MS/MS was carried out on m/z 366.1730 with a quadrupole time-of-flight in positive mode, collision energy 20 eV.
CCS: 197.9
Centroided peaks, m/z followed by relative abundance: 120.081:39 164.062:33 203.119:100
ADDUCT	[M+H]+
CANDIDATE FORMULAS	C20H20FN5O (+1.5 ppm), C18H25FN3O2P (-3.1 ppm), C16H29Cl2N3O2 (+5.6 ppm); 60 CHNOPSFCl formulas within 10 ppm
FORMULA	C20H20FN5O
SMILES	CC(Nc1ncnc2c(F)cccc12)c1ccc(NC(=O)NC2CC2)cc1
NAME	3-cyclopropyl-1-(4-{1-[(8-fluoroquinazolin-4-yl)amino]ethyl}phenyl)urea
